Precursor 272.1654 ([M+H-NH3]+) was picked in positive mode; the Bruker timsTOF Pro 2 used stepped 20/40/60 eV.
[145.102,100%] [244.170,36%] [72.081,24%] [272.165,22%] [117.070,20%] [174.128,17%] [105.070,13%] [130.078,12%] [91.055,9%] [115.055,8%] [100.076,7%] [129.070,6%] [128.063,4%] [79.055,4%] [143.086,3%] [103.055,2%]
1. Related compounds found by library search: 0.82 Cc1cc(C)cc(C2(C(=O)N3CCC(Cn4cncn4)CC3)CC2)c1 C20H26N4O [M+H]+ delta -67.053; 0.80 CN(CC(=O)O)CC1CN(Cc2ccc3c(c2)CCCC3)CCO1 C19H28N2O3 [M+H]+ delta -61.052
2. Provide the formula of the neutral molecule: C17H24N2O2
3. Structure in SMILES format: CC(C)(CNC(=O)Cc1ccc2c(c1)CCCC2)C(N)=O
